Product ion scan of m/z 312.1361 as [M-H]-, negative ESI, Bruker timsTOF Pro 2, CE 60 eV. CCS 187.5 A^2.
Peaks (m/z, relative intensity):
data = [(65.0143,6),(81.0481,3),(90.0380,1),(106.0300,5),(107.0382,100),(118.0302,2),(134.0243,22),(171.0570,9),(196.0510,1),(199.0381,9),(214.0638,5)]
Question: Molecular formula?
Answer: C17H19N3O3
Question: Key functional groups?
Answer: ester, amide, benzene ring, pyrazole
Question: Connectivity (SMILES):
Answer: C1CCCC1C(=O)Oc1ccc(NC(=O)c2cnn(C)c2)cc1
